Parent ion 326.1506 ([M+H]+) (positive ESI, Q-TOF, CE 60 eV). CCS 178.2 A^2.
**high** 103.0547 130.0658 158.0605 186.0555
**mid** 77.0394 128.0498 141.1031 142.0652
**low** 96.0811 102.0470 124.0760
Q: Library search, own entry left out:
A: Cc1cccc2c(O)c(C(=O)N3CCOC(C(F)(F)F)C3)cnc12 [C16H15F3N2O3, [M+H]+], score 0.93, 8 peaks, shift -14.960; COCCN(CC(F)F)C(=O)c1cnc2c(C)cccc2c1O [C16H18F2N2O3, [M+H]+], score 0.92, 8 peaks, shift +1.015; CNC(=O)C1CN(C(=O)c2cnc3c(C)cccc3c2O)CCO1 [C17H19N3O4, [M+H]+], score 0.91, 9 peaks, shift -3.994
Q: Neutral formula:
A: C18H19N3O3
Q: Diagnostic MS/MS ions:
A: 77.0394 = phenyl
Q: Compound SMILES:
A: Cc1cccc2c(O)c(C(=O)N3CCCC4C(=O)NCC43)cnc12
